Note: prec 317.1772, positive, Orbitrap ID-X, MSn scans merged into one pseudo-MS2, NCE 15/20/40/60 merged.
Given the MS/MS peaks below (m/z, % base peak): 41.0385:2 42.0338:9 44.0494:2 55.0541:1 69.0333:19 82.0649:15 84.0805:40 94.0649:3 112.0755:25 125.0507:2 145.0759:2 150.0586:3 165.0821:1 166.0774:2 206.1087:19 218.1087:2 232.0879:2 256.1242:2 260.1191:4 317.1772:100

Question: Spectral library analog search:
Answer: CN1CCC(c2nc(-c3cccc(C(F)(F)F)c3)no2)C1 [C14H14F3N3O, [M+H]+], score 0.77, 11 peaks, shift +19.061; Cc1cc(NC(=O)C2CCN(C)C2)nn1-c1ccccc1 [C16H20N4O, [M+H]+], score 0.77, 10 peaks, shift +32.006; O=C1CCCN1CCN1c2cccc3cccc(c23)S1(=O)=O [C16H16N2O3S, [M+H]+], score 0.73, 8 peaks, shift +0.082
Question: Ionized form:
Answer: [M+H]+
Question: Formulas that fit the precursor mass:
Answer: C17H21FN4O (-0.1 ppm), C17H29FS2 (+1.4 ppm), C16H25FO5 (+4.2 ppm); 13 CHNOPSFCl formulas within 5 ppm
Question: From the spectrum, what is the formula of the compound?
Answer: C17H21FN4O
Question: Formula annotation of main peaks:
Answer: 112.0755 C6H10NO+, 84.0805 C5H10N+, 69.0333 C4H5O+
Question: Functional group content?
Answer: amide; tertiary amine; benzene ring; pyrrolidine; pyrazole; aryl fluoride
Question: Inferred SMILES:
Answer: Cc1cc(C)n(-c2ccc(NC(=O)C3CCN(C)C3)cc2F)n1
